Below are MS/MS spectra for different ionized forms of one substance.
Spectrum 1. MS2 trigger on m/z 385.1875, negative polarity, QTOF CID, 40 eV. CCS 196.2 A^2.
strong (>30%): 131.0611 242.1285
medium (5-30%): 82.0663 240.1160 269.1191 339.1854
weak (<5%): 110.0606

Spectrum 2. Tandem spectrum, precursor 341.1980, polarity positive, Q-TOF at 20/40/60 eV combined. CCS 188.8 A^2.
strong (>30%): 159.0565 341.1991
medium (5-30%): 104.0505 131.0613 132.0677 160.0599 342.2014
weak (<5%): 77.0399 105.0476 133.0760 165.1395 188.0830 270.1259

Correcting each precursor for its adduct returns 340.1893 from 385.1875 as [M+HCOO]-, 340.1907 from 341.1980 as [M+H]+.
Question: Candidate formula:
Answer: C19H24N4O2
Question: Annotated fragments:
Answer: from the [M+H]+ precursor, 159.0565 C9H7N2O+; 131.0613 C8H7N2+; 104.0505 C7H6N+
Question: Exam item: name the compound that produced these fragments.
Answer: N-(cyclopropylmethyl)-1-{2-methylimidazo[1,2-a]pyridine-7-carbonyl}piperidine-3-carboxamide
Question: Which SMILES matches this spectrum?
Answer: Cc1cn2ccc(C(=O)N3CCCC(C(=O)NCC4CC4)C3)cc2n1
